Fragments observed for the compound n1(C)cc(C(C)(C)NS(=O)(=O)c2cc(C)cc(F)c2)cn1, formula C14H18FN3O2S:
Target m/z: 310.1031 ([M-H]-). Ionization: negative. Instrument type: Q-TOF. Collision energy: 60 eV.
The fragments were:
30-100%: m/z 124.0574 109.0464 [C7H6F-]
5-30%: m/z 188.0192 [C7H7FNO2S-] 125.0405 104.0509 [C7H6N-] 89.0398 [C7H5-] 79.9814 [H2NO2S-] 77.9658 [NO2S-]
